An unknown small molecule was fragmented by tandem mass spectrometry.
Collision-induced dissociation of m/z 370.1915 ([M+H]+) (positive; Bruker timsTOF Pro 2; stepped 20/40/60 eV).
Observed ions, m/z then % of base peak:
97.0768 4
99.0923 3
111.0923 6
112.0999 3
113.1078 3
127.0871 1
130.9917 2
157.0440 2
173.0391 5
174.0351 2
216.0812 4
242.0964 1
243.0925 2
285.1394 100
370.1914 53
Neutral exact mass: 369.1835
Neutral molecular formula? C16H27N5O3S
What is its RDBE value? 6
Q: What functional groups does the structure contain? amide, tertiary amine, sulfonamide, piperazine, imidazole
State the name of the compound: N-cyclopropyl-2-(4-{[1-(propan-2-yl)-1H-imidazol-4-yl]sulfonyl}piperazin-1-yl)propanamide
Tentative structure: CC(C(=O)NC1CC1)N1CCN(S(=O)(=O)c2cn(C(C)C)cn2)CC1
